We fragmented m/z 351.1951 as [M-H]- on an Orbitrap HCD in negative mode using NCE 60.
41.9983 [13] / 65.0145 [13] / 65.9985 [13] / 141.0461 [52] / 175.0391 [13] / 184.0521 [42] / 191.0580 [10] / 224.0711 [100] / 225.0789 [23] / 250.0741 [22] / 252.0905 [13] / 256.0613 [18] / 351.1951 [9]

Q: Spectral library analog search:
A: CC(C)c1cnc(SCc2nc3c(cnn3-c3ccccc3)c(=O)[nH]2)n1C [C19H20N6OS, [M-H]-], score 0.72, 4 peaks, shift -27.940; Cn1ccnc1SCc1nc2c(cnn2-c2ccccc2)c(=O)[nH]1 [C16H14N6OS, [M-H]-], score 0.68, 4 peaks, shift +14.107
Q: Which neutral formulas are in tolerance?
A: C18H28F4O2 (-0.5 ppm), C19H24N6O (+3.5 ppm), C23H28O3 (-4.2 ppm), C19H32N2S2 (+4.8 ppm); 20 CHNOPSFCl formulas within 5 ppm
Q: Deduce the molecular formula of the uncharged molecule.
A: C19H24N6O
Q: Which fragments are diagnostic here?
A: 41.9983 = cyanate
Q: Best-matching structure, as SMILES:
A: c1ccccc1-n1ncc2c(=O)[nH]c(CN3CCN(CC)C(C)C3)nc21
